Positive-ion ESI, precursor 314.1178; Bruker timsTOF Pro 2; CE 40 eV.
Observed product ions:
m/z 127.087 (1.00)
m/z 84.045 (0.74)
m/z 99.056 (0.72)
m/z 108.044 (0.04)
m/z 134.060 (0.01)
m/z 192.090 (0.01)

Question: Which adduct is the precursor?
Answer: [M+H]+
Question: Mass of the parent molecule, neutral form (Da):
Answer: 313.1096
Question: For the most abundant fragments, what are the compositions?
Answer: 127.087 C6H11N2O+; 99.056 C4H7N2O+; 84.045 C4H6NO+
Question: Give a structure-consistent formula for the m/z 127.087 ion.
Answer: C6H11N2O+
Question: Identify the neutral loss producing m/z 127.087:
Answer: C7H9NO3S
Question: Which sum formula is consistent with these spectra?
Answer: C13H19N3O4S
Question: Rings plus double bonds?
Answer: 6
Question: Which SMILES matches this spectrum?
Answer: CS(=O)(=O)Nc1ccc(OCCNC(=O)N2CCC2)cc1
